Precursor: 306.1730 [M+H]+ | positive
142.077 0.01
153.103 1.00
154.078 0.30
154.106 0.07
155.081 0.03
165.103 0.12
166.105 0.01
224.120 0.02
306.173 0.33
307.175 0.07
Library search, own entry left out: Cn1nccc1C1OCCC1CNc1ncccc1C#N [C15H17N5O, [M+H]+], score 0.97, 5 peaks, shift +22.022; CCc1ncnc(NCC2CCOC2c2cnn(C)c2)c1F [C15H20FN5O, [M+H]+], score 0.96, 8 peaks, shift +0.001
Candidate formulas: C15H20FN5O (+1.8 ppm), C13H25FN3O2P (-3.7 ppm), C15H23N5S (-5.5 ppm), C10H20F5N5 (+6.0 ppm), C14H24FNO5 (+6.1 ppm); 17 CHNOPSFCl formulas within 10 ppm
Molecular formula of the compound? C15H20FN5O
Precursor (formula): C15H21FN5O+
Write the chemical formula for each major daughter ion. 165.103 C9H13N2O+; 154.078 C7H9FN3+; 153.103 C8H13N2O+
Give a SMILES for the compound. CCc1ncnc(NCC2CCOC2c2ccnn2C)c1F
MS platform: Bruker timsTOF Pro 2
Collision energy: 20 eV
Collision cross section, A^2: 165.3
